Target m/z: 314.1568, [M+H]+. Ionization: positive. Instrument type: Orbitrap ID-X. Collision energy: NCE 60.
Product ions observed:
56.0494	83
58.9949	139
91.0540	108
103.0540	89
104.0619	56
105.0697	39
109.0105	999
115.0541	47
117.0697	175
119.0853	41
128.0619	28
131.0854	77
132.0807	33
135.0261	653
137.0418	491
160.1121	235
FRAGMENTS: 137.0418 C8H9S+; 135.0261 C8H7S+; 109.0105 C6H5S+
FORMULA: C19H23NOS
RDBE: 9
SMILES: c1ccc(SCCOCCN2CCc3ccccc3C2)cc1
